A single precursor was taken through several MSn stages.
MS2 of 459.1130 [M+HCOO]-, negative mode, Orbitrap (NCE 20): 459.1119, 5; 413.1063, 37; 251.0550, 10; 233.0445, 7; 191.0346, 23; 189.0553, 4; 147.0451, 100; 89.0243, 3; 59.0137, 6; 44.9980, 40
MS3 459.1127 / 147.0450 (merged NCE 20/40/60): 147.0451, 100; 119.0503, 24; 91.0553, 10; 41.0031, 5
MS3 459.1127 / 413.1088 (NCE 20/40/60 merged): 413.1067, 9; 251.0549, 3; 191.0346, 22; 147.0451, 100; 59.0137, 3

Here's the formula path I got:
C19H23O13-, minus C10H16O11 gives C9H7O2-
C19H23O13-, minus CH2O2 gives C18H21O11-
{"formula": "C18H22O11", "np_class": "Terpenoids / Monoterpenoids", "smiles": "CC(=O)OCC1=CC2OC(=O)C3=COC(OC4OC(CO)C(O)C(O)C4O)C1C32", "name": "Asperuloside"}
